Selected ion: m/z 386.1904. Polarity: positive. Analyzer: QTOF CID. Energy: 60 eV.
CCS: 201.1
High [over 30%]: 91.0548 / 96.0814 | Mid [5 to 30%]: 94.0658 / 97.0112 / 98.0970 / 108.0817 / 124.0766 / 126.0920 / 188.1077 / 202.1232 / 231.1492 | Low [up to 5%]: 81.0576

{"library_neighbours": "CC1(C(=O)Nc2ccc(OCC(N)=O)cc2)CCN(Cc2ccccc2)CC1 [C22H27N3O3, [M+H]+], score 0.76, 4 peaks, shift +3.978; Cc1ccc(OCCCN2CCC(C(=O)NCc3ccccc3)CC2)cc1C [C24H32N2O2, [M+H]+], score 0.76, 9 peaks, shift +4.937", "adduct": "[M+H]+", "candidate_formulas": "C15H26F3N3O5 (+1.7 ppm), C21H27N3O2S (+1.9 ppm), C11H25F2N9O2S (+2.9 ppm), C22H28NO3P (+6.3 ppm), C26H27NS (-8.6 ppm); 73 CHNOPSFCl formulas within 10 ppm", "formula": "C21H27N3O2S", "fragments": "126.0920 C7H12NO+; 96.0814 C6H10N+; 91.0548 C7H7+", "diagnostic_ions": "91.0548 = benzyl/tropylium", "smiles": "CN(Cc1ccsc1)C(=O)CN1CCC(C(=O)NCc2ccccc2)CC1"}
